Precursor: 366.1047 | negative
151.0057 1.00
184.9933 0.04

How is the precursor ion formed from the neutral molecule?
[M-H]-
Candidate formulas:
C17H22ClN3O2S (-0.4 ppm), C9H24Cl2FN7OS (-1.2 ppm), C11H22F4N3O2PS (+3.6 ppm), C18H23ClNO3P (+4.3 ppm), C21H19FNO2P (-4.8 ppm); 56 CHNOPSFCl formulas within 5 ppm
Which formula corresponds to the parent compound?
C17H22ClN3O2S
What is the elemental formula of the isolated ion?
C17H21ClN3O2S-
Structure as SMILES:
CCCCCCNC(=O)CC1SC(Nc2ccc(Cl)cc2)=NC1=O
Which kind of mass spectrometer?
Orbitrap ID-X
Which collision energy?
NCE 30
